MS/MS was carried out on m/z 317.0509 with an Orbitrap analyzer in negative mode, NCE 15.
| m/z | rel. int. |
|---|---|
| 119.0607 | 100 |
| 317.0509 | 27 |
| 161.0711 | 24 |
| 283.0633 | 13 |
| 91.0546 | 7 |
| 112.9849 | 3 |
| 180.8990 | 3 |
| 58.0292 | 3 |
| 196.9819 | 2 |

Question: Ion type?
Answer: [M-H]-
Question: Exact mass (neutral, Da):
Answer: 318.0594
Question: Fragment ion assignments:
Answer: 161.0711 C9H9N2O-; 119.0607 C7H7N2-; 91.0546 C7H7-
Question: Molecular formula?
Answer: C16H15ClN2OS
Question: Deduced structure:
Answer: O=C(CSCc1ccc(Cl)cc1)NN=Cc1ccccc1
